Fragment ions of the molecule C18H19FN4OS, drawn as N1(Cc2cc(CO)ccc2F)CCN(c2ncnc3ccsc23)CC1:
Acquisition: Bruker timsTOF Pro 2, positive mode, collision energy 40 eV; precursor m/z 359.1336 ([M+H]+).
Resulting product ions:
<peaks>
178.044	100
123.061	48
139.056	48
359.135	44
137.017	41
165.036	40
218.063	32
151.032	26
164.027	17
176.028	15
144.081	13
170.098	12
223.124	9
136.010	7
180.041	7
152.030	7
220.076	6
192.058	6
193.066	6
84.068	5
</peaks>
Ion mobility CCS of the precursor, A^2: 187.0
